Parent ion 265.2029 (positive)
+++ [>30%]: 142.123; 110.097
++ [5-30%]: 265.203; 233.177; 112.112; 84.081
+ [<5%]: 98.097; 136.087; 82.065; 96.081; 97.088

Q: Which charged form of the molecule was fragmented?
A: [M+H]+
Q: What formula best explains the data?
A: C14H24N4O
Q: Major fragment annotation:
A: 233.177 C13H21N4+; 142.123 C8H16NO+; 110.097 C7H12N+
Q: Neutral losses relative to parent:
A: CH4O (methanol) to 233.177
Q: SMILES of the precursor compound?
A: COC1(C)CCCN(Cc2nnc3n2CCCC3)C1
Q: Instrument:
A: Bruker timsTOF Pro 2
Q: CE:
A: 20/40/60 eV combined
Q: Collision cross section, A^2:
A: 162.1
